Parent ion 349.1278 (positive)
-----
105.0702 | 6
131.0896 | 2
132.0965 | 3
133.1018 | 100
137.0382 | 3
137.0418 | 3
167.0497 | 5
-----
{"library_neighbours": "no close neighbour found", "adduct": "[M+H]+", "candidate_formulas": "C15H20F3N2O2P (-2.7 ppm), C19H21FO3S (+2.8 ppm), C16H26Cl2N2S (+3.3 ppm), C13H22Cl2N6O (-7.7 ppm); 88 CHNOPSFCl formulas within 10 ppm", "formula": "C19H21FO3S", "fragments": "167.0497 C9H8FO2+, 137.0418 C8H9S+, 105.0702 C8H9+", "smiles": "CC(C)c1ccc(CS(=O)Cc2cc(F)cc3c2OCOC3)cc1", "instrument": "Bruker timsTOF Pro 2", "collision_energy": "20 eV", "ccs": "180.5"}
